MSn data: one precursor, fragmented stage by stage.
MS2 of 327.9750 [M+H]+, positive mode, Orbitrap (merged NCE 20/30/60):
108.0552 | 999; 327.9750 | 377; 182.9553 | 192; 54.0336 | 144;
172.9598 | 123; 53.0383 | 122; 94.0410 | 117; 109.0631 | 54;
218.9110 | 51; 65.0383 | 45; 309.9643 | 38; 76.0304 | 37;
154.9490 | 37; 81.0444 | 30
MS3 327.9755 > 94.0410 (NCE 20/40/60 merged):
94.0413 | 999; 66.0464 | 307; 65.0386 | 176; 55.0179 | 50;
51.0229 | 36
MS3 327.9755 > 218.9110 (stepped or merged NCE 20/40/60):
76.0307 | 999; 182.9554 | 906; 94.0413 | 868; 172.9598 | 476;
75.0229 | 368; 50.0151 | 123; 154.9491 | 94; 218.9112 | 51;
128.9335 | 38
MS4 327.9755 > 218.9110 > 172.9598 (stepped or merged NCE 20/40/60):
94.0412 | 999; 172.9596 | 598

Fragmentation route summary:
C11H11BrN3O2S+ -(C5H7N3)-> C6H4BrO2S+
Deduce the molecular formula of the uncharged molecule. C11H10BrN3O2S
Inferred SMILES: O=S(=O)(NCc1cccnn1)c1ccccc1Br
